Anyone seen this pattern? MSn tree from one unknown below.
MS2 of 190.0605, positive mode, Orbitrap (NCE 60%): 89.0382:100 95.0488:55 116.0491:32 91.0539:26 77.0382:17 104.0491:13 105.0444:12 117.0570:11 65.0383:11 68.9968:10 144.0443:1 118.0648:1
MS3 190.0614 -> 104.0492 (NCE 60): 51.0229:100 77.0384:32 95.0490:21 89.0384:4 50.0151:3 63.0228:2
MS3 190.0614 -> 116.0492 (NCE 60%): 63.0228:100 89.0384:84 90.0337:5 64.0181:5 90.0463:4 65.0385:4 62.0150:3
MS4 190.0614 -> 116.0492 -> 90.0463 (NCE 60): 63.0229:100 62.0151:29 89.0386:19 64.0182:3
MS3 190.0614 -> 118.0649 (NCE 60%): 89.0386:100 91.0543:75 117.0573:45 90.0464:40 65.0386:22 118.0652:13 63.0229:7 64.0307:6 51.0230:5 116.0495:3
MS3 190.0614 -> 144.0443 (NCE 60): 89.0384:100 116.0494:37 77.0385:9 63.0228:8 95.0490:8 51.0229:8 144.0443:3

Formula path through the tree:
C9H8N3O2+ -(H2N2O)-> C9H6NO+
So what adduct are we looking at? [M+H]+. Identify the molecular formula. C9H7N3O2. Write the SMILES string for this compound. O=C(O)c1cn(-c2ccccc2)nn1.
